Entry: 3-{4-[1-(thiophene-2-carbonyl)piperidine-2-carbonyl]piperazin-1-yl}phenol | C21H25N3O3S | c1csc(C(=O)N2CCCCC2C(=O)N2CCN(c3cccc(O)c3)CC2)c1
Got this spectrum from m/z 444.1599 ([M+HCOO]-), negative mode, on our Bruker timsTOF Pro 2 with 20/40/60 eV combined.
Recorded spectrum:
82.9953 : 3%, 120.0453 : 8%, 153.0671 : 2%, 177.1029 : 18%, 179.0833 : 3%, 192.0493 : 2%, 220.0432 : 22%, 314.1503 : 2%, 398.1543 : 100%
Ion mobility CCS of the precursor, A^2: 214.2
